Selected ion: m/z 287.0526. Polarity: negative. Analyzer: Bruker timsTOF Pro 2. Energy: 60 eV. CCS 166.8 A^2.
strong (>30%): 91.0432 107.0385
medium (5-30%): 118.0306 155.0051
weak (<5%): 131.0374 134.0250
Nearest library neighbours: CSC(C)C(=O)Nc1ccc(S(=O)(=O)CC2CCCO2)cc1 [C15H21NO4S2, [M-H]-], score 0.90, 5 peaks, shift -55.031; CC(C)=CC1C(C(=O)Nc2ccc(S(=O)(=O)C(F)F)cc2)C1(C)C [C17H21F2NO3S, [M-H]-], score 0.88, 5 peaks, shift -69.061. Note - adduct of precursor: [M-H]-. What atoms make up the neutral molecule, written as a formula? C11H16N2O3S2. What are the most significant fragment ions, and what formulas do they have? 155.0051 C6H5NO2S-; 118.0306 C7H4NO-; 91.0432 C6H5N-. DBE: 5. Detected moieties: amide, sulfonamide, thioether, benzene ring. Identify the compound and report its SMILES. CSCC(=O)Nc1ccc(S(=O)(=O)N(C)C)cc1.
